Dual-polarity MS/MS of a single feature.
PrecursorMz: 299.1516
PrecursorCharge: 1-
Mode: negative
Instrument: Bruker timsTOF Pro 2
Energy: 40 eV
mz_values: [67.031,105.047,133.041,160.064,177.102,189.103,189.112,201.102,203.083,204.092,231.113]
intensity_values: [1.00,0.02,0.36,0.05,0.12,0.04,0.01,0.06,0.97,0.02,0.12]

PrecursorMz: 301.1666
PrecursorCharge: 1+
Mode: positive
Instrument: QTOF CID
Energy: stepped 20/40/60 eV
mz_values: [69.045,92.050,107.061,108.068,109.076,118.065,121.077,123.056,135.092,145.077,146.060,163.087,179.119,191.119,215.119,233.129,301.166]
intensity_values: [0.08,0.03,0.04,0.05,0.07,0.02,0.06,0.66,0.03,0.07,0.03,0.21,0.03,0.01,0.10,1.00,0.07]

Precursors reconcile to 300.1589 from 299.1516 as [M-H]-; 300.1593 from 301.1666 as [M+H]+.
{"formula": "C16H20N4O2", "fragments": "from the [M+H]+ precursor, 233.129 C13H17N2O2+, 215.119 C13H15N2O+, 163.087 C9H11N2O+, 123.056 C6H7N2O+, 69.045 C3H5N2+", "smiles": "CC(C)C(=O)Nc1ccc(NC(=O)CCn2cccn2)cc1"}
